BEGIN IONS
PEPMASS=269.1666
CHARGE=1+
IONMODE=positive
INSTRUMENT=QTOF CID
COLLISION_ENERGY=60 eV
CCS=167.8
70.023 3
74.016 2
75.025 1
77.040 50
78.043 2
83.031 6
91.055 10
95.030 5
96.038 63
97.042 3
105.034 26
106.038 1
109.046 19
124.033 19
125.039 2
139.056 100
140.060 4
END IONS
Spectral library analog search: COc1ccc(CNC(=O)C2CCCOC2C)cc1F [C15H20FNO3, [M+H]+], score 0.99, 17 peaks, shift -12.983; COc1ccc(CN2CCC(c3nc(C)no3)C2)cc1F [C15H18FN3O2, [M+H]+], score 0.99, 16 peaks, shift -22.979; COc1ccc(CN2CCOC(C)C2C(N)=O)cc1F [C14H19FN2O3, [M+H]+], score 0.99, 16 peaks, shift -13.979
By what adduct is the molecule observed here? [M+H]+
Molecular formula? C14H21FN2O2
Major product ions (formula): 139.056 C8H8FO+, 124.033 C7H5FO+, 109.046 C7H6F+, 96.038 C6H5F+, 95.030 C6H4F+, 83.031 C5H4F+
Structure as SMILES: COc1ccc(CN2CCN(CCO)CC2)cc1F
